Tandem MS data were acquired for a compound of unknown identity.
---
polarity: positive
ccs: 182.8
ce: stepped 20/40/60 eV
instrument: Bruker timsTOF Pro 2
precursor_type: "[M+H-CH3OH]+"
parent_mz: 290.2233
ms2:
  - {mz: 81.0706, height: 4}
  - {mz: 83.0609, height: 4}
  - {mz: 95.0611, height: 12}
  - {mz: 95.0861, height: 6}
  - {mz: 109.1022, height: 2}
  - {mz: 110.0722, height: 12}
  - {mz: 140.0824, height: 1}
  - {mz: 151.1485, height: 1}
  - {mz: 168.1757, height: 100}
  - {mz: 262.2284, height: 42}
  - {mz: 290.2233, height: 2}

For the [M+H-CH3OH]+ case the neutral comes to 290.2233 + 31.0189 = 321.2422 Da.
Searched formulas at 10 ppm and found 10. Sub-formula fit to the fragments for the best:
C15H32FN3O3 -1.7 ppm, 99%
C18H31N3O2 +1.9 ppm, 100%
C16H36NO3P -3.2 ppm, 98%
Equal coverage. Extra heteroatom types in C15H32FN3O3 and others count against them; C18H31N3O2 stands (+1.9 ppm, RDBE 5).
Candidate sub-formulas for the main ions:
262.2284 C16H28N3+, loss of carbon monoxide (CO)
168.1757 C11H22N+, loss of C6H6N2O
110.0722 C5H8N3+, loss of C12H20O
95.0861 C7H11+, loss of C10H17N3O
95.0611 C5H7N2+, loss of C12H21NO
Fragment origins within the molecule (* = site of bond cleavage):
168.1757 *NC1CCC(C(C)(C)CC)CC1
95.0611 *C(*)c1cnn(C)c1
Answer: C18H31N3O2, CCC(C)(C)C1CCC(NC(=O)C(OC)c2cnn(C)c2)CC1
